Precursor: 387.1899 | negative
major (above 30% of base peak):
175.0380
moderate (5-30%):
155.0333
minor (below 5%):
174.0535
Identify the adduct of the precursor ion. [M-H]-. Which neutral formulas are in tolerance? C16H32Cl2F2N4 (-0.1 ppm), C19H27F3N2O3 (-0.5 ppm), C20H31F2O3P (-1.8 ppm), C18H33N2O3PS (+5.7 ppm), C14H27F3N4O5 (+9.8 ppm); 82 CHNOPSFCl formulas within 10 ppm. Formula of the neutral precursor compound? C19H27F3N2O3. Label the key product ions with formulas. 175.0380 C8H6F3O-, 174.0535 C8H7F3N-. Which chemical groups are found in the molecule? amide; tertiary amine; benzene ring; morpholine; trifluoromethyl. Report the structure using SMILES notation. Cc1cc(C(F)(F)F)ccc1OCC(=O)NCC1CN(CC(C)C)CCO1. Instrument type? Bruker timsTOF Pro 2. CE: 40 eV. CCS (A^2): 190.6.
